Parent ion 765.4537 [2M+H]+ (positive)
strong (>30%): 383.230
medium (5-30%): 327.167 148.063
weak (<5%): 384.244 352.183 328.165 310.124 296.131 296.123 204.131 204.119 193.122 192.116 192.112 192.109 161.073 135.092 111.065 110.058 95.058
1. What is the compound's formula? C19H26N8O
2. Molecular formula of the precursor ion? C38H53N16O2+
3. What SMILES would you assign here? CN1C(=O)CC(CNc2ncnc3c2cnn3C(C)(C)C)C1c1cnn(C)c1
4. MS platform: Bruker timsTOF Pro 2
5. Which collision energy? 20/40/60 eV combined
